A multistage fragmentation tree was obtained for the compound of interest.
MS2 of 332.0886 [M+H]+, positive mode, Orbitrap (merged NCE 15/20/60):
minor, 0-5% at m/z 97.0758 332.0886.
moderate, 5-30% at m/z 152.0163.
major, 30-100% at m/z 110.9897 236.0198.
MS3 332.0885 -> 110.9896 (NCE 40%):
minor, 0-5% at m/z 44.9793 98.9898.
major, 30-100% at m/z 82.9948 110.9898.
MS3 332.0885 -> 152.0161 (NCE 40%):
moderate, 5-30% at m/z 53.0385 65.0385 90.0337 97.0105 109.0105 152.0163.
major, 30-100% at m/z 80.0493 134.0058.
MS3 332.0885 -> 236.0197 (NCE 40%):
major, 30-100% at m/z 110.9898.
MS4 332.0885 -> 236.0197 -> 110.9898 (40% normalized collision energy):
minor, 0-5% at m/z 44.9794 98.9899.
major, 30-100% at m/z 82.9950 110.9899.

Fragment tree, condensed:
C16H18N3OS2+ -(C11H15N3S)-> C5H3OS+
C16H18N3OS2+ -(C9H12N2S)-> C7H6NOS+
C16H18N3OS2+ -(C5H8N2)-> C11H10NOS2+ -(C6H7NS)-> C5H3OS+
Formula: C16H17N3OS2
Smiles: Cc1cc(C)n(C(CNC(=O)c2cccs2)c2cccs2)n1
